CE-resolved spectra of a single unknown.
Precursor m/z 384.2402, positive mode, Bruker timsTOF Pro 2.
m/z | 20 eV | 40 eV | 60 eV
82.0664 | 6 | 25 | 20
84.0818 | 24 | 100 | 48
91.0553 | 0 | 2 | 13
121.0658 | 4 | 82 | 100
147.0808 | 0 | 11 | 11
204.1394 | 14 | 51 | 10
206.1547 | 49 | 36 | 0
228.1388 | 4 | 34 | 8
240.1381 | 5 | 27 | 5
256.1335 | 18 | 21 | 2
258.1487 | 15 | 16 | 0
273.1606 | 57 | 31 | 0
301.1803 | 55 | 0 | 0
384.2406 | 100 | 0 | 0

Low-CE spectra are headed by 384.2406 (C21H30N5O2+); high-CE spectra are headed by 121.0658 (C8H9O+).
{"adduct": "[M+H]+", "fragments": "206.1547 C13H20NO+, 121.0658 C8H9O+, 91.0553 C7H7+", "formula": "C21H29N5O2", "smiles": "COc1ccc(CC2CCCCN2C(=O)c2cn(C3CCNCC3)nn2)cc1"}
